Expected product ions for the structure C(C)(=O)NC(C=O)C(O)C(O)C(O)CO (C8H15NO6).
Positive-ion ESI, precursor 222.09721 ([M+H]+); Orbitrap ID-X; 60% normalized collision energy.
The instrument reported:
major | 84.04398 [C4H6NO+] 96.04394 [C5H6NO+] 98.05961 [C5H8NO+]
moderate | 43.01766 [C2H3O+] 53.03834 55.01765 [C3H3O+] 55.05395 56.04919 [C3H6N+] 60.04405 [C2H6NO+] 68.04911 [C4H6N+] 69.03310 [C4H5O+] 70.06474 [C4H8N+] 72.04389 [C3H6NO+] 80.04905 [C5H6N+] 81.03313 97.02801 [C5H5O2+] 109.02801 [C6H5O2+] 126.05460 [C6H8NO2+] 138.05464 [C7H8NO2+] 144.06508 [C6H10NO3+]
